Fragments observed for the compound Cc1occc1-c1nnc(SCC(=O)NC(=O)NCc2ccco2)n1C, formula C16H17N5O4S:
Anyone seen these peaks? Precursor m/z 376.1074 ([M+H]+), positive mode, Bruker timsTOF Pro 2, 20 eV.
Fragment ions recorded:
279.055 : 100 = C11H11N4O3S+ | 281.053 : 6 | 236.049 : 4 = C10H10N3O2S+
CCS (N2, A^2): 191.6
